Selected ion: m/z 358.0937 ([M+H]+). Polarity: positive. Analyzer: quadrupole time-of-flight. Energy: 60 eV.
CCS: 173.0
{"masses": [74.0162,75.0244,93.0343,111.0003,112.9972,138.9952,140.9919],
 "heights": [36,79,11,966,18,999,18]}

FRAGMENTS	138.9952 C7H4ClO+
FORMULA	C16H15ClF3N3O
GROUPS	amide; benzene ring; piperidine; imidazole; trifluoromethyl; aryl chloride
SMILES	O=C(c1ccccc1Cl)N1CCCC(c2ncc(C(F)(F)F)[nH]2)C1
NAME	1-(2-chlorobenzoyl)-3-[5-(trifluoromethyl)-1H-imidazol-2-yl]piperidine
